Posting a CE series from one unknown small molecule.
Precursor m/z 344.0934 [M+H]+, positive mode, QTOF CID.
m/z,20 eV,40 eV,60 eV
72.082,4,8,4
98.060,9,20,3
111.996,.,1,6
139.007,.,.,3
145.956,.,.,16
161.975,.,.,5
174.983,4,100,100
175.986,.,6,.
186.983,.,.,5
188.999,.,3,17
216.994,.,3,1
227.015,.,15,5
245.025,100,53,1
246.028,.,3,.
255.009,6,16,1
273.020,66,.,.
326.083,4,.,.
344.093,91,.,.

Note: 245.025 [C10H11Cl2N2O+] is the top peak at low CE, replaced by 174.983 [C6H5Cl2N2+] once the energy is high.
fragments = 273.020 C11H11Cl2N2O2+; 255.009 C11H9Cl2N2O+; 245.025 C10H11Cl2N2O+; 227.015 C10H9Cl2N2+; 188.999 C7H7Cl2N2+; 174.983 C6H5Cl2N2+; 145.956 C5H2Cl2N+; 98.060 C5H8NO+
formula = C15H19Cl2N3O2
smiles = C1CCCN1C(=O)C1(O)CCCN(c2ncc(Cl)cc2Cl)C1
